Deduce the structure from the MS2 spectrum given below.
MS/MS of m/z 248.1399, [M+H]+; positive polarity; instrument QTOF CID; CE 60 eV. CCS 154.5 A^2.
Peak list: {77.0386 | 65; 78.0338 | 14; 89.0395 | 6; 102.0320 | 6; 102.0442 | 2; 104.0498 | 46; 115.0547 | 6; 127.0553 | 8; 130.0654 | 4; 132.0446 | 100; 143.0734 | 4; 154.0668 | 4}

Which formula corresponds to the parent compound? C13H17N3O2
So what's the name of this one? N'1-{3-[(methylamino)methyl]phenyl}cyclopropane-1,1-dicarboxamide
Proposed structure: CNCc1cccc(NC(=O)C2(C(N)=O)CC2)c1
